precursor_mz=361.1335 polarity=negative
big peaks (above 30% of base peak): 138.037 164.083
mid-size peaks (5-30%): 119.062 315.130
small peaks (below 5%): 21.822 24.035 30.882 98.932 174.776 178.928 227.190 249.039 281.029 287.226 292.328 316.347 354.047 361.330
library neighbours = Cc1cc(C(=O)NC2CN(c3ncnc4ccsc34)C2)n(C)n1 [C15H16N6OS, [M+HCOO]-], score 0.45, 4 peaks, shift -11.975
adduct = [M+HCOO]-
formula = C16H20N4OS
precursor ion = C17H21N4O3S-
groups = amide; pyrazole; thiazole
smiles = O=C(NCc1nc2c(s1)CCCC2)C1CCc2cn[nH]c2C1
instrument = Bruker timsTOF Pro 2
collision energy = 40 eV
ccs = 184.5
